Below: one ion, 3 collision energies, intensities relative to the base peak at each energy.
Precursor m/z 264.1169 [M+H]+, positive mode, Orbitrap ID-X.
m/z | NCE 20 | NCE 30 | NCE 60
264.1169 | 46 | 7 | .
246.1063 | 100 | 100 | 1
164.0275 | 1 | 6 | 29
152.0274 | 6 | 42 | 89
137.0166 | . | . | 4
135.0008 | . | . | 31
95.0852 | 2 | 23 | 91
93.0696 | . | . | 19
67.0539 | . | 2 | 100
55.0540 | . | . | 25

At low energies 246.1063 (C13H16N3S+) dominates the spectrum; 67.0539 (C5H7+) does so at high energies.
{"formula": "C13H17N3OS", "smiles": "OC1(CNc2ncnc3sccc23)CCCCC1"}
